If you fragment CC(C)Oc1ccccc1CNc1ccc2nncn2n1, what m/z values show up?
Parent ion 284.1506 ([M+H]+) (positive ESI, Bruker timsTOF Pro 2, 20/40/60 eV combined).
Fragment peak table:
77.0393(186)(C6H5+) 79.0550(87)(C6H7+) 107.0497(486)(C7H7O+) 121.0516(186)(C5H5N4+) 136.0623(180)(C5H6N5+)
148.0622(93)(C6H6N5+) 284.1515(1000)(C15H18N5O+)
